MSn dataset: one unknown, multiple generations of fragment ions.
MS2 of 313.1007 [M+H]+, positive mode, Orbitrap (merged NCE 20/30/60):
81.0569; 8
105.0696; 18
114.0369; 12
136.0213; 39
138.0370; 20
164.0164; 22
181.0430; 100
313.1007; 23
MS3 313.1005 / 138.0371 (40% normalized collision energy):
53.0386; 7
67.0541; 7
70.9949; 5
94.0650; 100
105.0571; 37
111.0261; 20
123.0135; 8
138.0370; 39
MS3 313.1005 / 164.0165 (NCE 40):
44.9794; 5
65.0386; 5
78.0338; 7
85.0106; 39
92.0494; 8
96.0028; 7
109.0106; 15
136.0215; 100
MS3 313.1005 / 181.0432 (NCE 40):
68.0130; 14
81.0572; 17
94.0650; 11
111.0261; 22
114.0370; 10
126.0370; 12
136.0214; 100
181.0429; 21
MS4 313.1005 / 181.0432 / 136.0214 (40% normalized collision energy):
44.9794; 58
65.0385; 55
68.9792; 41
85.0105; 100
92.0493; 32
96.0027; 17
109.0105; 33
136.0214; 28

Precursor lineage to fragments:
C17H17N2O2S+, minus C10H9NO2 gives C7H8NS+
C17H17N2O2S+, minus C9H11NO gives C8H6NOS+
C17H17N2O2S+, minus C9H8O gives C8H9N2OS+, minus CH3NO gives C7H6NS+
Molecular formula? C17H16N2O2S. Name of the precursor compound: 2-(4-METHYLPHENYL)-N-[3-(5-METHYLTHIOPHEN-2-YL)-1,2-OXAZOL-5-YL]ACETAMIDE. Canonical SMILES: Cc1ccc(CC(=O)Nc2cc(-c3ccc(C)s3)no2)cc1.
